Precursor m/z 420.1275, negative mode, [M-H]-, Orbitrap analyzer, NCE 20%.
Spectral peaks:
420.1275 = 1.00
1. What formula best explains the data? C24H23NO4S
